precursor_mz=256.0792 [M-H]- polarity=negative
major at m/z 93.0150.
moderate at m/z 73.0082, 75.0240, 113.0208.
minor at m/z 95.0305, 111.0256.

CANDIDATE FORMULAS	C12H13F2NO3 (+0.5 ppm), C8H12FN7S (+2.3 ppm), C6H14F2N5O2P (+4.5 ppm), C15H12FNO2 (+4.9 ppm); 18 CHNOPSFCl formulas within 10 ppm
FORMULA	C12H13F2NO3
RDBE	6
SMILES	CC(C)C(NC(=O)c1c(F)cccc1F)C(=O)O
NAME	2-[(2,6-difluorophenyl)formamido]-3-methylbutanoic acid
INSTRUMENT	Bruker timsTOF Pro 2
COLLISION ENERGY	60 eV
CCS	157.8
